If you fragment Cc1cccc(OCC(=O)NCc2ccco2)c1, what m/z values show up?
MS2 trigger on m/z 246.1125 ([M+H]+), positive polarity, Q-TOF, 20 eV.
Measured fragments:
81.0338, Intensität 100 = C5H5O+ | 91.0544, Intensität 8 = C7H7+ | 110.0605, Intensität 10 = C6H8NO+ | 121.0653, Intensität 38 = C8H9O+ | 149.0603, Intensität 15 = C9H9O2+ | 178.0867, Intensität 13 = C10H12NO2+
CCS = 233.0
